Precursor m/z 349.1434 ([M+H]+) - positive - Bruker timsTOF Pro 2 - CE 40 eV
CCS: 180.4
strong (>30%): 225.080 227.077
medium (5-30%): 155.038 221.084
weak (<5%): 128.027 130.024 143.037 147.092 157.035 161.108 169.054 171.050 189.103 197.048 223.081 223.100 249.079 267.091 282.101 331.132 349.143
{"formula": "C17H21ClN4O2", "smiles": "C1N(c2ccnc(C)c2Cl)CCCC1(O)Cc1nc(C2CC2)no1"}
